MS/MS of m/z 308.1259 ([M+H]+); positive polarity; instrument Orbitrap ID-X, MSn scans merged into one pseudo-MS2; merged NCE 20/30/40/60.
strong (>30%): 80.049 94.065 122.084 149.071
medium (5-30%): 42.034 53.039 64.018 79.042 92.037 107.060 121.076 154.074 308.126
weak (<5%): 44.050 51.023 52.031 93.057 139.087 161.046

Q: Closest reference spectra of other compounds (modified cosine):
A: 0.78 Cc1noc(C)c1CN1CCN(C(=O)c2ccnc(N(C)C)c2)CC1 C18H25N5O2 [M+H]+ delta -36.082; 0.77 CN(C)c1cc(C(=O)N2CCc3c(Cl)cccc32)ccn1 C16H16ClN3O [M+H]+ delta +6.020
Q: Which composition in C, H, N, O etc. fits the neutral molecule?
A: C15H13N7O
Q: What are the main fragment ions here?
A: 122.084 C7H10N2+; 121.076 C7H9N2+; 107.060 C6H7N2+; 80.049 C5H6N+; 79.042 C5H5N+
Q: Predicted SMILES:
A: CN(C)c1cc(-c2nc(-c3cnc4cnccn34)no2)ccn1
Q: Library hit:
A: 4-(3-{imidazo[1,2-a]pyrazin-3-yl}-1,2,4-oxadiazol-5-yl)-N,N-dimethylpyridin-2-amine
